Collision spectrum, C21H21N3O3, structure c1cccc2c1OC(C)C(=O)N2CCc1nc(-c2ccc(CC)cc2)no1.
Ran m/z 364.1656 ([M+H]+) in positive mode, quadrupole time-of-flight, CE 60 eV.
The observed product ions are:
short: 93.034 [C6H5O+]; 107.050 [C7H7O+]; 130.066 [C9H8N+]; 136.077 [C8H10NO+]; 146.061 [C9H8NO+]. medium: 77.039 [C6H5+]; 103.055 [C8H7+]; 131.050 [C9H7O+]; 133.053 [C8H7NO+]; 147.092 [C9H11N2+]. tall: 120.045 [C7H6NO+]; 148.077 [C9H10NO+].
Ion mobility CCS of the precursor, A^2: 188.8
